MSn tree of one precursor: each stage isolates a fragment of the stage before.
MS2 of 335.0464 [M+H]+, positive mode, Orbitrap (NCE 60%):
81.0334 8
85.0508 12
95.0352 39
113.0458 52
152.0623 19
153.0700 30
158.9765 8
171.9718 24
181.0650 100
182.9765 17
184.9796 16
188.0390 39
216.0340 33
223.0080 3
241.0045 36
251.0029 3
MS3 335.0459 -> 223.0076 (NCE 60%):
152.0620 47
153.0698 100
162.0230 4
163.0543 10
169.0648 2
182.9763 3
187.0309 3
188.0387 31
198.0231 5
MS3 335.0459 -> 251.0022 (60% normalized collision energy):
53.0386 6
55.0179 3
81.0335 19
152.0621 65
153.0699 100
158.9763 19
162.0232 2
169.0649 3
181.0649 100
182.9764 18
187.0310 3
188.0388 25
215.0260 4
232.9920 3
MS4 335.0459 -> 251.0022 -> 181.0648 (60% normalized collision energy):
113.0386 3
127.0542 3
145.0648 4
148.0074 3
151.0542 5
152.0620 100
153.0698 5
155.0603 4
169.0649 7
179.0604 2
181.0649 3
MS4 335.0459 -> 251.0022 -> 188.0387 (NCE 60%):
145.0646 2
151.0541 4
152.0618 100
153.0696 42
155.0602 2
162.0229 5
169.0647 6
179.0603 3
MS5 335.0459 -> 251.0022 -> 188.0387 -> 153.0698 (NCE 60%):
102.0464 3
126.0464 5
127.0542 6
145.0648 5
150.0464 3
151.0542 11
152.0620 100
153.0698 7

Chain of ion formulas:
C15H13Cl2N4O+ -(C3H4N4O)-> C12H9Cl2+
C15H13Cl2N4O+ -(C2H4N4)-> C13H9Cl2O+ -(Cl2)-> C13H9O+
C15H13Cl2N4O+ -(C2H4N4)-> C13H9Cl2O+ -(CClO)-> C12H9Cl+ -(Cl)-> C12H9+
Formula: C15H12Cl2N4O
Smiles: Clc1ccc(C2CC(c3ccco3)n3ncnc3N2)cc1Cl
Name: 5-(3,4-dichlorophenyl)-7-(2-furyl)-4,5,6,7-tetrahydro[1,2,4]triazolo[1,5-a]pyrimidine
